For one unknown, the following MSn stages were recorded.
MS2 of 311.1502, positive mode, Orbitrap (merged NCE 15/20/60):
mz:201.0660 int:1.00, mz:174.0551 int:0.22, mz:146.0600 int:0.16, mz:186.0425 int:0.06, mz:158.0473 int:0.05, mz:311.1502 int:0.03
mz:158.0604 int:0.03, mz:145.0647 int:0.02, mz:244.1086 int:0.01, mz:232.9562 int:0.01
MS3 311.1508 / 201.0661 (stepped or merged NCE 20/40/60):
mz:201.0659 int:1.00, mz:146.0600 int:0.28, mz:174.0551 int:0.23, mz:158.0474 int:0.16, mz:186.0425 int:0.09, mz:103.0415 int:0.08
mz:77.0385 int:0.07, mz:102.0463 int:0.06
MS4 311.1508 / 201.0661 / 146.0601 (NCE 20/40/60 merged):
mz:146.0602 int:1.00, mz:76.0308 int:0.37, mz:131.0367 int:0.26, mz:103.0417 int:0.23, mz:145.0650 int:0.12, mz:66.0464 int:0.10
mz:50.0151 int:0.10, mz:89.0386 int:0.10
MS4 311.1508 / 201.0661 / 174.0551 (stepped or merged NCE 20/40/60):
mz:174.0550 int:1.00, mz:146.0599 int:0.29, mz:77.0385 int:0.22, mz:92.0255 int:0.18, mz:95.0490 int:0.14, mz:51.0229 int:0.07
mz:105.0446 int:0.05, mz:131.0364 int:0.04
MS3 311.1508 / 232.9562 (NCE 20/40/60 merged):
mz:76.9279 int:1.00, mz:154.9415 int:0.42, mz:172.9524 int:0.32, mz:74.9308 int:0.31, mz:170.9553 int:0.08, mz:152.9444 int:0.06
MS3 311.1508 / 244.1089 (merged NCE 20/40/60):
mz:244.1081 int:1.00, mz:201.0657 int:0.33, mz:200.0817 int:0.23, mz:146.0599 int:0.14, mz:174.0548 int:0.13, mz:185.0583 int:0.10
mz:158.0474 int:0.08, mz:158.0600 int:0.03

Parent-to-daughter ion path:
C17H19N4O2+, minus C6H10N2 gives C11H9N2O2+, minus C2HNO gives C9H8NO+
C17H19N4O2+, minus C6H10N2 gives C11H9N2O2+, minus CHN gives C10H8NO2+
C17H19N4O2+, minus C4H5N gives C13H14N3O2+
ADDUCT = [M+H]+
FORMULA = C17H18N4O2
SMILES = COc1ccc(-c2[nH]ncc2C(=O)NCCn2cccc2)cc1
